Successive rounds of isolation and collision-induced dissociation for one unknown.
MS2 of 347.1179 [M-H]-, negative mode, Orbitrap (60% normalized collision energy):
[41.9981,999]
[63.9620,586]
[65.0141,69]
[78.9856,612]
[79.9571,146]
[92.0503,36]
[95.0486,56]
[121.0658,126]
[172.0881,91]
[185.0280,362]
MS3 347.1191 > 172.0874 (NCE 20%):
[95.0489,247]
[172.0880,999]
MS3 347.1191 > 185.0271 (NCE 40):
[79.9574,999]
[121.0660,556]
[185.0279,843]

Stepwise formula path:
C16H19N4O3S- -(C6H9NO3S)-> C10H10N3-
Empirical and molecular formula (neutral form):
C16H20N4O3S
Structure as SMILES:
Cc1cc(NC(=O)NC2(C)CCS(=O)(=O)C2)nn1-c1ccccc1
